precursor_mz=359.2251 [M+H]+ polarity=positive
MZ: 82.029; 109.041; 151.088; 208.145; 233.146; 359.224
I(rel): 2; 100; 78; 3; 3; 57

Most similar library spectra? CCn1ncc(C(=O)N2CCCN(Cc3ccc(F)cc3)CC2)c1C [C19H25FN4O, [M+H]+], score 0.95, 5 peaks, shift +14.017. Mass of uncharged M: 358.2169. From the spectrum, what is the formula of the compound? C20H27FN4O. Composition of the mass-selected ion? C20H28FN4O+. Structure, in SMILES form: Cc1c(C(=O)N2CCCN(Cc3ccc(F)cc3)CC2)cnn1C(C)C. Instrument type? Bruker timsTOF Pro 2. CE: stepped 20/40/60 eV. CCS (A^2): 187.8.
